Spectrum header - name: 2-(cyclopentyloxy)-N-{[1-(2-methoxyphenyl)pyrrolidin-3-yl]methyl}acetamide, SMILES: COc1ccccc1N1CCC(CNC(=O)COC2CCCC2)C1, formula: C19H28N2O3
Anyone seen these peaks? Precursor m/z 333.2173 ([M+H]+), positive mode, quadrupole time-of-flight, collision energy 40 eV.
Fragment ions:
large: [136.0762 [C8H10NO+]; 176.1077 [C11H14NO+]; 188.1077 [C12H14NO+]; 190.1232 [C12H16NO+]; 265.1553 [C14H21N2O3+]]
medium: [84.0810 [C5H10N+]; 121.0527 [C7H7NO+]; 142.0870 [C7H12NO2+]]
